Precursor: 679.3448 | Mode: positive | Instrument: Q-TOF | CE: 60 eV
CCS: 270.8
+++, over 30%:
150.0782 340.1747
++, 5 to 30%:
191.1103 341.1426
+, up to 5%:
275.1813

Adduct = [2M+H]+
Neutral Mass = 339.1695
Formula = C18H21N5O2
Precursor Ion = C36H43N10O4+
Fragments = 150.0782 C6H8N5+
Smiles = Cn1cc2c(NCC(C)(C)c3ccc4c(c3)OCCO4)ncnc2n1
Name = N-[2-(2,3-dihydro-1,4-benzodioxin-6-yl)-2-methylpropyl]-2-methyl-2H-pyrazolo[3,4-d]pyrimidin-4-amine
